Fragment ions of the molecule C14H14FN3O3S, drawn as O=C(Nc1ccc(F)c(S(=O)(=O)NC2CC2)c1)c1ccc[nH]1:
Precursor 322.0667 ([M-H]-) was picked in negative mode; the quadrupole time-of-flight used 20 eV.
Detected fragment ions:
# m/e|Relative intensity %
66.0353|3
201.0470|5
202.0547|45
209.0393|34
229.0453|82
231.0941|13
240.0927|6
255.0244|10
258.1053|7
302.0606|15
322.0680|100
CCS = 173.0
